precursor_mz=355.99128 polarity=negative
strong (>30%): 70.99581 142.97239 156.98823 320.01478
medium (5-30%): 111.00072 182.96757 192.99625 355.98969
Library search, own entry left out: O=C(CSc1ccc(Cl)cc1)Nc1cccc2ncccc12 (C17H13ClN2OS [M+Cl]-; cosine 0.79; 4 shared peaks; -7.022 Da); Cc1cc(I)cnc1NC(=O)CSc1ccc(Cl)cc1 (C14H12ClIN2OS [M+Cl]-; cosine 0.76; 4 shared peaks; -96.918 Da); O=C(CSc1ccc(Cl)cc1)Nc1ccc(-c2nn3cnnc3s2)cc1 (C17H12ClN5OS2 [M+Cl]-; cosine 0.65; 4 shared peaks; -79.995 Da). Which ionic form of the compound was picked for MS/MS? [M+Cl]-. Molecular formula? C15H12ClNO3S. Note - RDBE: 10. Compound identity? N-(1,3-benzodioxol-5-yl)-2-[(4-chlorophenyl)sulfanyl]acetamide. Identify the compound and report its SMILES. c1(SCC(=O)Nc2ccc3c(c2)OCO3)ccc(Cl)cc1. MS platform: Orbitrap ID-X, MSn scans merged into one pseudo-MS2. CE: NCE 15/20/40/60 merged.
